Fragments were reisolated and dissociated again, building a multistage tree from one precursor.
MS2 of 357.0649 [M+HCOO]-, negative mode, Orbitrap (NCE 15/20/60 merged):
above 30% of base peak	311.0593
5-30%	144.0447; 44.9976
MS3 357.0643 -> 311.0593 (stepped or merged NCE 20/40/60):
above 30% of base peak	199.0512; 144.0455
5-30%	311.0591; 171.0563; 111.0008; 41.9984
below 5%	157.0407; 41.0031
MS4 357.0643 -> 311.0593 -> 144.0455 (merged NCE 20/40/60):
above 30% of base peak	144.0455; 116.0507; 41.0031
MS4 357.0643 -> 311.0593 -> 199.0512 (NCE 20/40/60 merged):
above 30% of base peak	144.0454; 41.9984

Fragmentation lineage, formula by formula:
C18H14ClN2O4- -(CH2O2)-> C17H12ClN2O2- -(C8H6ClNO)-> C9H6NO-
C18H14ClN2O4- -(CH2O2)-> C17H12ClN2O2- -(C6H5Cl)-> C11H7N2O2-
Question: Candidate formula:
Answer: C17H13ClN2O2
Question: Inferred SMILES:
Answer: O=C(NCc1cncc(-c2ccco2)c1)c1cccc(Cl)c1
